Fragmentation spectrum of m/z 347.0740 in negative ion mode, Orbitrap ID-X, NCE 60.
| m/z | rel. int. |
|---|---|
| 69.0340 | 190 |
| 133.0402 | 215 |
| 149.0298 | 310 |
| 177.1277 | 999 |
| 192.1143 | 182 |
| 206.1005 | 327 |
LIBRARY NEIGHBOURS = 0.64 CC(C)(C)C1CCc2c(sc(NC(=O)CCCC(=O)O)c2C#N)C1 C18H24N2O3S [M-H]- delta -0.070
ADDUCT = [M+Cl]-
CANDIDATE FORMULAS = C16H16N4OS (+0.4 ppm), C8H17F5N4OS (+0.9 ppm), C13H17FN4O2S (-3.3 ppm); 24 CHNOPSFCl formulas within 5 ppm
FORMULA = C16H16N4OS
FRAGMENTS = 133.0402 C7H5N2O-
GROUPS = amide, pyridine, thiophene, pyrazole
SMILES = c1cnc(-c2cnn(C)c2)cc1CNC(=O)Cc1cccs1
